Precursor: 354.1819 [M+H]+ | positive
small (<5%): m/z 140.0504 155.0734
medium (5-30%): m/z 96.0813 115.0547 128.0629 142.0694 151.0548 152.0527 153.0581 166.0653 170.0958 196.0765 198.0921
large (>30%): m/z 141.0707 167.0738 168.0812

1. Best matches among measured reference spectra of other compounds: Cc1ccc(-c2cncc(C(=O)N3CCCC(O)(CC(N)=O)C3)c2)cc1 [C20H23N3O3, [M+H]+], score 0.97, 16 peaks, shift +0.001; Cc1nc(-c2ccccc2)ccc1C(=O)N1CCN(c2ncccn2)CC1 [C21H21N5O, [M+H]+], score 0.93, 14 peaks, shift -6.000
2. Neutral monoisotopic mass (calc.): 353.1739
3. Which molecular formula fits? C20H23N3O3
4. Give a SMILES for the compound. c1(-c2cncc(C(=O)N3CCCC(O)(CC(N)=O)C3)c2)cccc(C)c1
5. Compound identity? 2-{3-hydroxy-1-[5-(3-methylphenyl)pyridine-3-carbonyl]piperidin-3-yl}acetamide
6. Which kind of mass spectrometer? Bruker timsTOF Pro 2
7. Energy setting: 60 eV
8. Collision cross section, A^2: 189.9
